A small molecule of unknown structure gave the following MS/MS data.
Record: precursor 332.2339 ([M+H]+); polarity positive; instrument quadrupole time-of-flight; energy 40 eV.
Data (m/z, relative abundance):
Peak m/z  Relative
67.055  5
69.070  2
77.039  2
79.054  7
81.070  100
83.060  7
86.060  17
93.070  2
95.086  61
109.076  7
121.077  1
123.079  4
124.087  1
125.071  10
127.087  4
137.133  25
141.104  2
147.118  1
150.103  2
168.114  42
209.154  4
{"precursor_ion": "C19H30N3O2+", "fragments": "168.114 C8H14N3O+; 137.133 C10H17+; 95.086 C7H11+; 86.060 C4H8NO+; 81.070 C6H9+", "formula": "C19H29N3O2", "rdbe": "7", "smiles": "C1(c2cnn(C)c2)CN(C(=O)C2CCC3CCCCC3C2)CCO1"}
